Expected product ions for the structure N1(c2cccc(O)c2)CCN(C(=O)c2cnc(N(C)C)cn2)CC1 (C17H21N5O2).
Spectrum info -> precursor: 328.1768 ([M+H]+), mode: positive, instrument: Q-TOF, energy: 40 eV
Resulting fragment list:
80.0373=14 (C4H4N2+)
95.0606=100 (C5H7N2+)
122.0717=38 (C6H8N3+)
150.0666=66 (C7H8N3O+)
